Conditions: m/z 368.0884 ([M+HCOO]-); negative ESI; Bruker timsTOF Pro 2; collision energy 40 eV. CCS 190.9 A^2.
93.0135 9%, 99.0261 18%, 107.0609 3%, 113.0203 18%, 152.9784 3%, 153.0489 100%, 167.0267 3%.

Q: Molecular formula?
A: C15H15F2N3OS
Q: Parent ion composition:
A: C16H16F2N3O3S-
Q: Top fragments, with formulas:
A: 153.0489 C7H9N2S-; 113.0203 C6H3F2-
Q: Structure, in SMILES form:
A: O=C(NCc1csc(C2CC2)n1)NCc1cc(F)ccc1F
